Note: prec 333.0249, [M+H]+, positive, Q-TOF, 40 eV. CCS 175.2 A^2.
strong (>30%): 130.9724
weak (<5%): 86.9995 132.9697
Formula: C11H13ClN4O2S2
Fragments: 130.9724 C5H4ClS+
Smiles: O=S(=O)(NCc1cn(Cc2ccc(Cl)s2)nn1)C1CC1
Name: N-({1-[(5-chlorothiophen-2-yl)methyl]-1H-1,2,3-triazol-4-yl}methyl)cyclopropanesulfonamide
